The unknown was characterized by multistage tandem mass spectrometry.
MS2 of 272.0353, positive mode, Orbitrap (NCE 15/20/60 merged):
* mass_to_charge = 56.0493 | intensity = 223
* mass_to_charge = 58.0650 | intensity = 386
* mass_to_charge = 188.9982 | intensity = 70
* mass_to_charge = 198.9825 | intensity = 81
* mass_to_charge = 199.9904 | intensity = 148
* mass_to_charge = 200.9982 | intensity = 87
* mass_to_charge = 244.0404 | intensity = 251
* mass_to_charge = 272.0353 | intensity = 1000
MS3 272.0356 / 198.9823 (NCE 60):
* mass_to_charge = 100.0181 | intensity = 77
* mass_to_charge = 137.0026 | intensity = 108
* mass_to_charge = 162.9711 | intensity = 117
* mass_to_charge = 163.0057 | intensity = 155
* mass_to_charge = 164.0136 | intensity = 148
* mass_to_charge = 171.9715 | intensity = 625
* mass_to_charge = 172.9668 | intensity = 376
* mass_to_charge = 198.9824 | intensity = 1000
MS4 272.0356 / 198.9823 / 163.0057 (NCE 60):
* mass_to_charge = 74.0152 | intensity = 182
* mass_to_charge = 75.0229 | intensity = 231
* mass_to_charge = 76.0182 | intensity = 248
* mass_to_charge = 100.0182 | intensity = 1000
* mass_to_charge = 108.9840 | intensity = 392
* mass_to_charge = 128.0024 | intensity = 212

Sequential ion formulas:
C11H12Cl2N3O+, minus C3H7NO gives C8H5Cl2N2+, minus ClH gives C8H4ClN2+
- Precursor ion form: [M+H]+
- What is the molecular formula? C11H11Cl2N3O
- Which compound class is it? Organic acids and derivatives > Carboxylic acids and derivatives > Amino acids, peptides, and analogues
- Name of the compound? (Rac)-WAY-161503
- Structure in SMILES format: O=C1Nc2cc(Cl)c(Cl)cc2N2CCNCC12
